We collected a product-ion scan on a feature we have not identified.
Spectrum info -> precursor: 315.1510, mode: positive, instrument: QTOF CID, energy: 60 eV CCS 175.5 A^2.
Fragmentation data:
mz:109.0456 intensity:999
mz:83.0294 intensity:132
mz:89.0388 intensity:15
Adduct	[M+H]+
Formula	C18H19FN2O2
Smiles	O=C(NC1CCCC1)c1cccnc1OCc1ccccc1F
